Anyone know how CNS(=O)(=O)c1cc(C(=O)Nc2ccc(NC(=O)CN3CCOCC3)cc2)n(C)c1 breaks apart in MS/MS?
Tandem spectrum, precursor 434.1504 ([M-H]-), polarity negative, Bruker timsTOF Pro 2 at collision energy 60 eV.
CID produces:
133.0413 / 999 "C7H5N2O-"; 173.0391 / 470 "C6H9N2O2S-"; 144.0125 / 296 "C5H6NO2S-"; 141.9976 / 213 "C5H4NO2S-"; 80.0505 / 175 "C5H6N-"; 93.9959 / 159 "CH4NO2S-"; 105.0457 / 156 "C6H5N2-"; 260.1041 / 117 "C13H14N3O3-"; 64.9699 / 82 "HO2S-"; 230.0937 / 74 "C12H12N3O2-"; 107.0602 / 54 "C6H7N2-"; 78.0341 / 38 "C5H4N-"; 63.9616 / 30 "O2S-"; 80.0548 / 25
Ion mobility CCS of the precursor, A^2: 215.2
